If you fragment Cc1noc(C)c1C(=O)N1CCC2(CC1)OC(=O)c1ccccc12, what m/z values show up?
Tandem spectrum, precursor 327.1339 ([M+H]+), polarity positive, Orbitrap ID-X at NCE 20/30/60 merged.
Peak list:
major, above 30% of base peak	43.0177 [C2H3O+] 82.0283 [C4H4NO+] 124.0390 [C6H6NO2+] 169.0646 [C12H9O+]
moderate, 5-30%	153.0656 [C7H9N2O2+] 157.0646 [C11H9O+] 186.0913 [C12H12NO+] 309.1232 [C18H17N2O3+] 327.1332 [C18H19N2O4+]
minor, below 5%	42.0336 [C2H4N+] 115.0542 [C9H7+] 129.0695 [C10H9+] 131.0852 [C10H11+] 187.0752 [C12H11O2+] 204.1020 [C12H14NO2+]
